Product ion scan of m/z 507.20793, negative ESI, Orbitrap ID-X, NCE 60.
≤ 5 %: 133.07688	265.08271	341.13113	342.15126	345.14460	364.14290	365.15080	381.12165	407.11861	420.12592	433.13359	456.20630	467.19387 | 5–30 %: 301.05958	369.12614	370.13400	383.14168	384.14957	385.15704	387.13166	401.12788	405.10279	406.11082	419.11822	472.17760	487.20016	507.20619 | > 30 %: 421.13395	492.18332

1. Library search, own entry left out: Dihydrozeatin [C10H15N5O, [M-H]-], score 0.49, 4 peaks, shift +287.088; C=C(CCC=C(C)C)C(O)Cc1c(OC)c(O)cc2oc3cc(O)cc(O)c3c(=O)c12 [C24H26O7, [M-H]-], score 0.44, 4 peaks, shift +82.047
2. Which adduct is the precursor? [M-H]-
3. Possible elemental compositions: C27H29F5N2O2 (+0.6 ppm), C22H27F3N8O3 (-1.2 ppm), C24H31ClF2N6O2 (-2.6 ppm); 163 CHNOPSFCl formulas within 5 ppm
4. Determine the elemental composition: C24H31ClF2N6O2
5. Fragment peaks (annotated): 492.18332 C23H27ClF2N6O2-; 487.20016 C24H29ClFN6O2-; 472.17760 C23H26ClFN6O2-
6. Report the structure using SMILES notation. CC(C)(O)CCn1c(=O)n(C)c2ccc(Nc3nc(N4CC(C)C(F)(F)C(C)C4)ncc3Cl)cc21
